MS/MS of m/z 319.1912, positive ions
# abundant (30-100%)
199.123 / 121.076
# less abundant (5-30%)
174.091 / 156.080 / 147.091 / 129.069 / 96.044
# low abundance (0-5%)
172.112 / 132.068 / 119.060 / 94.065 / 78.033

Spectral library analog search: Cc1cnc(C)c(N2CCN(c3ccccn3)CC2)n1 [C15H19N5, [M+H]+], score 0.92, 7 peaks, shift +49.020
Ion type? [M+H]+
exact_mass_neutral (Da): 318.1844
Formula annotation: C20H22N4
Exercise: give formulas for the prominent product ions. 199.123 C13H15N2+; 156.080 C11H10N+; 147.091 C9H11N2+; 121.076 C7H9N2+
Substructures: benzene ring; pyridine; piperazine
SMILES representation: Cc1ccc2cc(C)c(N3CCN(c4ccccn4)CC3)nc2c1
MS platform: Orbitrap ID-X
Which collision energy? NCE 60
